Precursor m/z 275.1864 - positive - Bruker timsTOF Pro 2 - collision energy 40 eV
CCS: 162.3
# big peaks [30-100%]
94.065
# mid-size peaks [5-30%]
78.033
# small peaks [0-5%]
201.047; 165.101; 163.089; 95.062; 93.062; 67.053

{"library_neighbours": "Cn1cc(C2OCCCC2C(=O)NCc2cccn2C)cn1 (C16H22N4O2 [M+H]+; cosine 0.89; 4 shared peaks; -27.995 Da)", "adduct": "[M+H]+", "formula": "C15H22N4O", "fragments": "94.065 C6H8N+, 78.033 C5H4N+", "smiles": "Cn1ccc(CNC2CCCOC2c2nccn2C)c1"}
